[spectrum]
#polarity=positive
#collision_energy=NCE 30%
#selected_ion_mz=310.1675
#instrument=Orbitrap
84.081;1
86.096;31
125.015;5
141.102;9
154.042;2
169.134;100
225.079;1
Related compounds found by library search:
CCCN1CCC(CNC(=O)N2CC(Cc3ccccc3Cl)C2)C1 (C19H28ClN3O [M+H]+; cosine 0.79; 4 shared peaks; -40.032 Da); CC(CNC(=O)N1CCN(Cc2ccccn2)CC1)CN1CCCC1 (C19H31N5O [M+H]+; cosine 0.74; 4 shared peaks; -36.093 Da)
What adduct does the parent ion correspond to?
[M+H]+
Assigned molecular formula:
C16H24ClN3O
Main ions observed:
169.134 C9H17N2O+; 141.102 C7H13N2O+; 125.015 C7H6Cl+; 86.096 C5H12N+
Which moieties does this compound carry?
amide; primary amine; secondary amine; benzene ring; piperidine; aryl chloride
Which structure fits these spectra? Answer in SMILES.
C(CNCc1ccc(Cl)cc1)C(N)C(=O)N1CCCCC1
